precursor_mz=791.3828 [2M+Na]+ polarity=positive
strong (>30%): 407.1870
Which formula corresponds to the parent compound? C18H26F2N4O3. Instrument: Bruker timsTOF Pro 2. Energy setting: stepped 20/40/60 eV. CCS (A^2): 279.5.
